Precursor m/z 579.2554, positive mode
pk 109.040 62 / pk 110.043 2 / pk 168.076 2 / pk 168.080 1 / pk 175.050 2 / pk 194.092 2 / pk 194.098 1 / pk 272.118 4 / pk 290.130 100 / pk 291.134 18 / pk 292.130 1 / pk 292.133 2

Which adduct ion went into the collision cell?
[2M+H]+
Give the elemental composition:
C15H16FN3O2
Enter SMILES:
C1C(O)CN(C(=O)c2cnn(C)c2)C1c1ccc(F)cc1
Which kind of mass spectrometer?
Bruker timsTOF Pro 2
Which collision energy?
stepped 20/40/60 eV
CCS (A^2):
228.8
